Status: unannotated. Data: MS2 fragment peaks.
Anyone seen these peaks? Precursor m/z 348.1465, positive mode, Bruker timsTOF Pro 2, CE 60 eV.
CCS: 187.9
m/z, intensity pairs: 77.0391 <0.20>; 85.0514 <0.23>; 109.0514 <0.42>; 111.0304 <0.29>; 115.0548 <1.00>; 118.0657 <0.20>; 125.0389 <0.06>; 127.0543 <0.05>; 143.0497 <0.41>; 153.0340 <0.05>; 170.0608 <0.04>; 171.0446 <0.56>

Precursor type [M+H]+; M(neutral) = 348.1465 - 1.0073 = 347.1392 Da.
At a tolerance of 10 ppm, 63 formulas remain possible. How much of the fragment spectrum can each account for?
C16H18FN5O3 -0.4 ppm, 100%
C10H19FN9O2P +2.6 ppm, 98%
C19H17N5O2 +2.9 ppm, 100%
C11H22ClN9S -4.4 ppm, 97%
C14H18ClN9 +5.3 ppm, 100%
No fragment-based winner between C19H17N5O2 and C14H18ClN9; C19H17N5O2 is assigned (+2.9 ppm, RDBE 14).
What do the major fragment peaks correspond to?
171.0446 C11H7O2+, loss of C8H11N5
143.0497 C10H7O+, loss of C9H11N5O
118.0657 C8H8N+, loss of C11H10N4O2
115.0548 C9H7+, loss of C10H11N5O2
85.0514 C2H5N4+, loss of C17H13NO2
Which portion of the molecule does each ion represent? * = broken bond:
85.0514 *Nc1ncnn1*
Identification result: 7-(3-hydroxyphenyl)-5-methyl-N-phenyl-4H,7H-[1,2,4]triazolo[1,5-a]pyrimidine-6-carboxamide (C19H17N5O2) with SMILES CC1=C(C(=O)Nc2ccccc2)C(c2cccc(O)c2)n2ncnc2N1.
